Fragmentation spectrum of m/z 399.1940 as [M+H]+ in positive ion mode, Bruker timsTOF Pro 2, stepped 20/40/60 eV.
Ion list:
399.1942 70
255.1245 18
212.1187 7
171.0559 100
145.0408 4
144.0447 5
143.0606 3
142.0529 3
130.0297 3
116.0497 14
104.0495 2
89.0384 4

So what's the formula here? C23H22N6O. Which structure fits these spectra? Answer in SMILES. c1cc(C(=O)N2CCCC(c3n[nH]c(-c4ccccc4)n3)C2)n(-c2ccccc2)n1.
